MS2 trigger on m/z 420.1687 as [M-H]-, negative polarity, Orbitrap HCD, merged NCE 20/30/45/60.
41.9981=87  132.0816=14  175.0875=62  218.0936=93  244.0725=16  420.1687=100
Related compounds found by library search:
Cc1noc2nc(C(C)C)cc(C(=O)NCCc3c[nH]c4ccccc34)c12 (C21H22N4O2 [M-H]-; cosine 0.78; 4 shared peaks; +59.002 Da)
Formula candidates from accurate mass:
C16H28ClF4N3O3 (+1.1 ppm), C22H23N5O4 (+2.3 ppm), C13H28N9O3PS (-3.2 ppm), C16H30F3NO6S (+3.3 ppm); 65 CHNOPSFCl formulas within 5 ppm
Neutral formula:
C22H23N5O4
Assign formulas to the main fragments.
218.0936 C11H12N3O2-, 175.0875 C10H11N2O-, 41.9981 CNO-
For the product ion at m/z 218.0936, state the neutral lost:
C11H10N2O2
Top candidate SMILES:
c1cc(C2(C)NC(=O)NC2=O)ccc1CNC(=O)Nc1ccc(N2CCCC2=O)cc1
